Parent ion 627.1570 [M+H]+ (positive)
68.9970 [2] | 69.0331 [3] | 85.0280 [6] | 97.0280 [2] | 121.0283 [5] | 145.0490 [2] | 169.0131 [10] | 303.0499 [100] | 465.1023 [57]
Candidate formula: C27H30O17
Identify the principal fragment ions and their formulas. 465.1023 C21H21O12+; 303.0499 C15H11O7+; 85.0280 C4H5O2+; 69.0331 C4H5O+
Assign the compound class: Phenylpropanoids and polyketides / Flavonoids
From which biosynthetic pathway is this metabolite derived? Shikimates and Phenylpropanoids / Flavonoids
Give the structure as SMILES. Oc1cc(O)c2c(=O)c(OC3OC(CO)C(O)C(O)C3O)c(-c3ccc(O)cc3)oc2c1OC1OC(CO)C(O)C(O)C1O
Which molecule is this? Linocinamarin
Taxonomic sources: Rhodiola rosea
Instrument: Orbitrap ID-X, MSn scans merged into one pseudo-MS2
Collision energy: merged NCE 15/20/40/60
